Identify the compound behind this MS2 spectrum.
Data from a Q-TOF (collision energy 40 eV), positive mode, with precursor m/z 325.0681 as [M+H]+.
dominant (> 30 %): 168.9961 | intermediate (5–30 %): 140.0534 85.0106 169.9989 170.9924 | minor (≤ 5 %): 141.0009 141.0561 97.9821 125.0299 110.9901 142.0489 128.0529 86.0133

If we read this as [M+H]+, the neutral should be 325.0681 - 1.0073 = 324.0608 Da.
10 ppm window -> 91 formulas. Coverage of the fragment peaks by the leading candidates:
C14H16N2O3S2 +1.8 ppm, 100%
C11H12ClF3N4O2 +2.3 ppm, 100%
C9H11F3N6O2S -2.5 ppm, 100%
C10H12F3N4O3P +2.8 ppm, 100%
Fragment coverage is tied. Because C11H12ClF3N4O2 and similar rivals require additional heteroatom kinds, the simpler C14H16N2O3S2 is chosen (+1.8 ppm; RDBE 8).
Assign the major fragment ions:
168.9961 C7H5O3S+, loss of C7H12N2S
141.0009 C6H5O2S+, loss of C8H12N2OS
140.0534 C7H10NS+, loss of C7H7NO3S
85.0106 C4H5S+, loss of C10H12N2O3S
These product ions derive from CCc1nc(CCNC(=O)c2ccc(C(=O)OC)s2)cs1, molecular formula C14H16N2O3S2.
